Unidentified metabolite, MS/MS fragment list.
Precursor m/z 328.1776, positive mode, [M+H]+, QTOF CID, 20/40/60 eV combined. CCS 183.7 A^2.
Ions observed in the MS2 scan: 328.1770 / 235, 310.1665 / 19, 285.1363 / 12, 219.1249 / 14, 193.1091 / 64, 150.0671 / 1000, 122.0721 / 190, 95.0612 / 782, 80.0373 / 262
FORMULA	C17H21N5O2
SMILES	CN(C)c1cnc(C(=O)N2CCN(c3ccccc3O)CC2)cn1
